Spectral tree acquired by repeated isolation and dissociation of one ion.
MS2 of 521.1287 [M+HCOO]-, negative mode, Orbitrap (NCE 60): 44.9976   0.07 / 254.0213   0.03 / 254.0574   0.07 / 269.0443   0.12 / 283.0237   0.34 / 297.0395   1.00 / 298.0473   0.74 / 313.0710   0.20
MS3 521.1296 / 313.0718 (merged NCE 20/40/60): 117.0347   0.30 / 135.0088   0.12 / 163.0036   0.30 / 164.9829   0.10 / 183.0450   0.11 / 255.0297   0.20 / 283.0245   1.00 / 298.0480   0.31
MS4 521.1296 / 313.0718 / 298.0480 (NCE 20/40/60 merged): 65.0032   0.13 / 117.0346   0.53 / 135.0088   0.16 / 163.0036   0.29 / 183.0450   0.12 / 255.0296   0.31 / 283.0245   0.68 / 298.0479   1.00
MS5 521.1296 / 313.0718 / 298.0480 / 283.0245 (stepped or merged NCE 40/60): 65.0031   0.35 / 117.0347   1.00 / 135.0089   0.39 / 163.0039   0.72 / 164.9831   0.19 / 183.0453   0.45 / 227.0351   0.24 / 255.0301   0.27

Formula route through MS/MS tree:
C24H25O13-, minus C7H12O7 gives C17H13O6-, minus CH3 gives C16H10O6-, minus CH3 gives C15H7O6-
1. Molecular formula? C23H24O11
2. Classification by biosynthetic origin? Shikimates and Phenylpropanoids > Flavonoids > Flavones
3. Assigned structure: COc1ccc(-c2cc(=O)c3c(O)c(OC)c(OC4OC(CO)C(O)C(O)C4O)cc3o2)cc1
4. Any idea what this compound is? linaroside
5. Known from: Linaria sessilis, Linaria kokanica, Lantana camara and others
